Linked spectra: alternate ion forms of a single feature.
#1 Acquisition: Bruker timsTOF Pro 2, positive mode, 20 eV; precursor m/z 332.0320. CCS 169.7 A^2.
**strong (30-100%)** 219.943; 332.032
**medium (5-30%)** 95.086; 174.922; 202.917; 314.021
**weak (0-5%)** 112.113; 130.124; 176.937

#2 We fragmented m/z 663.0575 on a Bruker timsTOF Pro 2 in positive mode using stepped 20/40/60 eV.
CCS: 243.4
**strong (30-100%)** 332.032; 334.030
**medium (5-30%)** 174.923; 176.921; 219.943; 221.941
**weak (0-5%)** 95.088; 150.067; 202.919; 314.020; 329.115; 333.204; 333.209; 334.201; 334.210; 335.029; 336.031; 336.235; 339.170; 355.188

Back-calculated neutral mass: 331.0247 from 332.0320 as [M+H]+, 331.0251 from 663.0575 as [2M+H]+.
Determine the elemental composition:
C13H18BrNO2S
Assigned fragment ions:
from the [2M+H]+ precursor, 332.032 C13H19BrNO2S+; 219.943 C6H7BrNOS+
Assigned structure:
O=C(Cc1cscc1Br)NC1CCC(CO)CC1
